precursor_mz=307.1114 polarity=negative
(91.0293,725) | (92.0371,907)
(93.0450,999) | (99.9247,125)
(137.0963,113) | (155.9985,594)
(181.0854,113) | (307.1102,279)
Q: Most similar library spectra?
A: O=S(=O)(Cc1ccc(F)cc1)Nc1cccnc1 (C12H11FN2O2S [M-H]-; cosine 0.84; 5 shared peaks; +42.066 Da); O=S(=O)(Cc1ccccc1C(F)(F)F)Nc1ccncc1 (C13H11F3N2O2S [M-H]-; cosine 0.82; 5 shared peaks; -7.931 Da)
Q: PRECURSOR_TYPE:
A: [M-H]-
Q: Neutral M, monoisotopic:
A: 308.1195
Q: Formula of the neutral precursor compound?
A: C15H20N2O3S
Q: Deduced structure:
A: CC1(C)C2CCC1(CS(=O)(=O)Nc1ccccn1)C(=O)C2
Q: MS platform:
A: Orbitrap ID-X
Q: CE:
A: NCE 45
